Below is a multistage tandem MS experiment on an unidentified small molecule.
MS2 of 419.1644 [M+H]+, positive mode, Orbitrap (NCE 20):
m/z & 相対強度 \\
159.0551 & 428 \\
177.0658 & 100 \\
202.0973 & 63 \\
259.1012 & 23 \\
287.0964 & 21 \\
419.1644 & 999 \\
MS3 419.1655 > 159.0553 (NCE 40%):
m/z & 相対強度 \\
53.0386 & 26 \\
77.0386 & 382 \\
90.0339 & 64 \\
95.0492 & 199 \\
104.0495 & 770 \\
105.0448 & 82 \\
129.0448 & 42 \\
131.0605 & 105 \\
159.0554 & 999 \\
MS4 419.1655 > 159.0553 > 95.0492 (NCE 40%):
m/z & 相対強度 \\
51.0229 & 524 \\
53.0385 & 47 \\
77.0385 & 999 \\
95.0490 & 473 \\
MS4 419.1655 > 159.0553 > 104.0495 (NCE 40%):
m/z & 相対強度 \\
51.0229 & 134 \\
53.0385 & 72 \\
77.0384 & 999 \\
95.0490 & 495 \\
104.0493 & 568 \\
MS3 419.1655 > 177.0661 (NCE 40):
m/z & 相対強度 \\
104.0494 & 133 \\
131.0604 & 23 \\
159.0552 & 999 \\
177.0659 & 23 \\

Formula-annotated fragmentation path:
C22H23N6OS+ -(C13H16N4S)-> C9H7N2O+ -(C2HNO)-> C7H6N+
- Which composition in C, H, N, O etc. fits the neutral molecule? C22H22N6OS
- Report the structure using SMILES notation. Cc1csc(-c2ccc(N3CCN(C(=O)c4nn(C)c5ccccc45)CC3)nc2)n1
- Name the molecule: 1-METHYL-3-{4-[5-(4-METHYL-1,3-THIAZOL-2-YL)PYRIDIN-2-YL]PIPERAZINE-1-CARBONYL}-1H-INDAZOLE
